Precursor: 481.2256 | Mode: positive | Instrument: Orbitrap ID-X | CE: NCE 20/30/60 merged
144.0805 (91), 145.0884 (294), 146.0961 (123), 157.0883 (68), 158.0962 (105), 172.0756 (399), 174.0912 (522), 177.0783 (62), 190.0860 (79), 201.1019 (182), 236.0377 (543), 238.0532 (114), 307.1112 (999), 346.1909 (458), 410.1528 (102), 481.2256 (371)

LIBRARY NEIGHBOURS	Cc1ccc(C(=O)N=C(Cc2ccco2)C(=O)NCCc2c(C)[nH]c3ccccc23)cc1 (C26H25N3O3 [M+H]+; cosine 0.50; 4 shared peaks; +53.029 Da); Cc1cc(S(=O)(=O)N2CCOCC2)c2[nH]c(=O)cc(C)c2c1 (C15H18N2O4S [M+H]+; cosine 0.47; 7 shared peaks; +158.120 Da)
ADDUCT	[M+H]+
FORMULA	C26H32N4O3S
FRAGMENTS	307.1112 C15H19N2O3S+, 236.0377 C11H10NO3S+, 174.0912 C11H12NO+
SMILES	Cc1ccc2[nH]cc(CCNC(=O)c3ccc(N4CCCC4)c(S(=O)(=O)N4CCCC4)c3)c2c1
NAME	N-[2-(5-METHYL-1H-INDOL-3-YL)ETHYL]-4-(PYRROLIDIN-1-YL)-3-(PYRROLIDINE-1-SULFONYL)BENZAMIDE
